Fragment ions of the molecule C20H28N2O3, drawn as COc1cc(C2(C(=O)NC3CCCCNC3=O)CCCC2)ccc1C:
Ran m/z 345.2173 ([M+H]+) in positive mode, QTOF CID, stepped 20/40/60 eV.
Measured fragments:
+++ [>30%] | 135.081 [C9H11O+] / 189.128 [C13H17O+]
++ [5-30%] | 84.081 [C5H10N+] / 105.070 [C8H9+] / 129.103 [C6H13N2O+] / 345.217 [C20H29N2O3+]
+ [<5%] | 67.055 [C5H7+] / 120.057 [C8H8O+]
CCS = 186.6
